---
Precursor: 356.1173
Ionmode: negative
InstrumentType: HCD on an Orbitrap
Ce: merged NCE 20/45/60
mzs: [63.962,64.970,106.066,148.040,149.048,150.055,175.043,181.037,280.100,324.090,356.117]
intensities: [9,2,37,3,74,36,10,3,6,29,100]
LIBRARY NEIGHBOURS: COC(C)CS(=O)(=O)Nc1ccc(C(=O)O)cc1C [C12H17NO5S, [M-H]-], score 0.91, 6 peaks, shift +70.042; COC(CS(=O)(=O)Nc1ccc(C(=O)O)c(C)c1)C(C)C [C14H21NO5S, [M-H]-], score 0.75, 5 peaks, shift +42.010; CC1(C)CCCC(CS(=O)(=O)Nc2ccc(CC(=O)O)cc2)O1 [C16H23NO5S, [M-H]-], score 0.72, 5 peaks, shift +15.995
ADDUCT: [M-H]-
FORMULA: C16H23NO6S
FRAGMENTS: 324.090 C15H18NO5S-, 175.043 C7H11O3S-, 150.055 C8H8NO2-, 149.048 C8H7NO2-, 106.066 C7H8N-
SMILES: COC(CS(=O)(=O)Nc1ccc(C(=O)O)cc1C)C1CCOCC1
